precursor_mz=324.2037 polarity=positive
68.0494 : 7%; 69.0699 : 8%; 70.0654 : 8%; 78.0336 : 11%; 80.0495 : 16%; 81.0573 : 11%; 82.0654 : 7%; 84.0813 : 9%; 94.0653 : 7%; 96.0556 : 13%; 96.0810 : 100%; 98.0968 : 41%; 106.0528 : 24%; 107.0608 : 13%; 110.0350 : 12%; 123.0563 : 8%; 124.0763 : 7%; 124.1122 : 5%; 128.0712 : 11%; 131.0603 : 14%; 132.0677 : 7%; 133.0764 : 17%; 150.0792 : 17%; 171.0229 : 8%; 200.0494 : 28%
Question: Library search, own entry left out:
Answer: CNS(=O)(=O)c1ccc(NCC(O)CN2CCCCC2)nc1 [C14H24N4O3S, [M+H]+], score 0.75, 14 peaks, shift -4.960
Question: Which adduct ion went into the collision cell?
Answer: [M+H]+
Question: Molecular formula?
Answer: C15H25N5O3
Question: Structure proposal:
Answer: C(NC1(C)CCN(CC(=O)N=c2cc[nH]n2CCC)C1)C(=O)O
Question: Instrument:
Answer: Bruker timsTOF Pro 2
Question: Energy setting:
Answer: 60 eV
Question: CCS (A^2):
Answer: 180.5
